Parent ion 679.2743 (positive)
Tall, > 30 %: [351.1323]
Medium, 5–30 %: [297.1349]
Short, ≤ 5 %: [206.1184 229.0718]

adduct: [2M+Na]+
formula: C18H20N2O4
smiles: COc1ccc(C)cc1NC(=O)CNc1cccc2c1OCCO2
instrument: Bruker timsTOF Pro 2
collision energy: 20/40/60 eV combined
ccs: 255.7
